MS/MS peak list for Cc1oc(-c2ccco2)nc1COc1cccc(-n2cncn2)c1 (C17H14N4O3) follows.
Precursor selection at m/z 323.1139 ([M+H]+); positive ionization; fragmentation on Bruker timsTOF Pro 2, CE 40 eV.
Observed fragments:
162.0667 = 100 (C8H8N3O+), 162.0556 = 21 (C9H8NO2+), 161.0591 = 5, 135.0560 = 5, 133.0640 = 3, 95.0133 = 3 (C5H3O2+), 94.0297 = 15 (C5H4NO+), 79.0429 = 2 (C5H5N+)
Collision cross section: 172.9
